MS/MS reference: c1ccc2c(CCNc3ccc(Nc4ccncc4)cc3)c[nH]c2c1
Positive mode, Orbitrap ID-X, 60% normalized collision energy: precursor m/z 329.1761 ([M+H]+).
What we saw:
S (over 30%) | 170.0841 [C11H10N2+] 198.1028 [C12H12N3+]
M (5 to 30%) | 144.0809 [C10H10N+] 171.0919 [C11H11N2+] 185.0951 [C11H11N3+] 186.1029 [C11H12N3+] 199.1107 [C12H13N3+]
